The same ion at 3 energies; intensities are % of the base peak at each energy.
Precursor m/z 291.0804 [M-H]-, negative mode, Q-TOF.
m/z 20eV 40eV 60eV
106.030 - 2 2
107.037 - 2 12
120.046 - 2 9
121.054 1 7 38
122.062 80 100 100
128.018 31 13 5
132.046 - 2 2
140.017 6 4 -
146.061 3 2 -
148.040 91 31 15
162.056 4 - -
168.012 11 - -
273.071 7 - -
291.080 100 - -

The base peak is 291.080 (C14H15N2O3S-) when the collision energy is low and 122.062 (C7H8NO-) when it is high.
Determine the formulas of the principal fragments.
168.012 C7H6NO2S-; 148.040 C8H6NO2-; 128.018 C5H6NOS-; 122.062 C7H8NO-; 121.054 C7H7NO-; 107.037 C6H5NO-
Best-fit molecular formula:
C14H16N2O3S
Proposed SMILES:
Cc1cccc(O)c1NC(=O)Cn1c(C)c(C)sc1=O
